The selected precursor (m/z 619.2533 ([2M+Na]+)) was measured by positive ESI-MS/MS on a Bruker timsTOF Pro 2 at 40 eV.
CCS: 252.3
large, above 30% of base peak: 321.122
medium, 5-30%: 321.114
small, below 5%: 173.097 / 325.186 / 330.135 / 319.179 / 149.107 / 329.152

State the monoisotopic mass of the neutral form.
298.1317
Parent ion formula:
C34H36N4NaO6+
Formula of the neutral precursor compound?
C17H18N2O3
Unsaturation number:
10
What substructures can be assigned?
amide; methoxy; benzene ring
Give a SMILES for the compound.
COc1ccc(C(=O)Nc2ccc(C(=O)N(C)C)cc2)cc1
So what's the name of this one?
N-[4-(dimethylcarbamoyl)phenyl]-4-methoxybenzamide
